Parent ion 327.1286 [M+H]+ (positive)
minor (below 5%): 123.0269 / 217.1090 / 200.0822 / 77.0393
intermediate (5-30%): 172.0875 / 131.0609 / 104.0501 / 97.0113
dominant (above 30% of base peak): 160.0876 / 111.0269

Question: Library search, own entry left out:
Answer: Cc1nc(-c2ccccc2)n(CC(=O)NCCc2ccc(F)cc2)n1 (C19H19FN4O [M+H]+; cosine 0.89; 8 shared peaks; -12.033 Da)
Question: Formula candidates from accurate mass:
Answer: C17H18N4OS (+3.7 ppm), C13H23FO6S (+4.2 ppm), C15H20FN2O3P (+5.4 ppm); 53 CHNOPSFCl formulas within 10 ppm
Question: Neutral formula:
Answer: C17H18N4OS
Question: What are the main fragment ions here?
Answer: 217.1090 C11H13N4O+, 172.0875 C10H10N3+, 160.0876 C9H10N3+, 111.0269 C6H7S+, 97.0113 C5H5S+
Question: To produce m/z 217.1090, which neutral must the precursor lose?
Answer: C6H6S
Question: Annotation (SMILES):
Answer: Cc1nc(-c2ccccc2)n(CC(=O)NCCc2cccs2)n1
Question: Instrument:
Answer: Bruker timsTOF Pro 2
Question: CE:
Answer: 40 eV
